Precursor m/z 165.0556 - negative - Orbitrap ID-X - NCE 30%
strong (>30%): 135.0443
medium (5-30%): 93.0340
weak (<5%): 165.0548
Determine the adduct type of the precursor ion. [M-H]-. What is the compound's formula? C9H10O3. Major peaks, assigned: 93.0340 C6H5O-. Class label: Organic oxygen compounds > Organooxygen compounds. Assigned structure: c1cc(C(=O)CCO)ccc1O. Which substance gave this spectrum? 3,4'-Dihydroxypropiophenone.
